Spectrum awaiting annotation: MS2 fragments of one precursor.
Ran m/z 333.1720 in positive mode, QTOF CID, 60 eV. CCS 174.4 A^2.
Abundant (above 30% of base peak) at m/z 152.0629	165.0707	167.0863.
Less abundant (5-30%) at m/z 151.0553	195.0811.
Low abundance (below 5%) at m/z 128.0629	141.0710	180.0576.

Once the [M+H]+ adduct is accounted for, M = 333.1720 - 1.0073 = 332.1647 Da.
Formula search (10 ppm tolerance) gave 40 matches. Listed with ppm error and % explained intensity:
C17H21FN4O2 -0.4 ppm, 100%
C18H25N2O2P -1.9 ppm, 100%
C20H20N4O +3.0 ppm, 100%
C13H17FN10 +7.7 ppm, 100%
Coverage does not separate C20H20N4O from C13H17FN10; the formula is C20H20N4O (+3.0 ppm, RDBE 13).
Product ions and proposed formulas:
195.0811 C14H11O+, loss of C6H10N4
167.0863 C13H11+, loss of C7H10N4O
165.0707 C13H9+, loss of C7H12N4O
152.0629 C12H8+, loss of C8H13N4O
151.0553 C12H7+, loss of C8H14N4O
Verdict: Cc1ccccc1-c1ccccc1C(=O)N1CCCn2nncc2C1 (formula C20H20N4O).
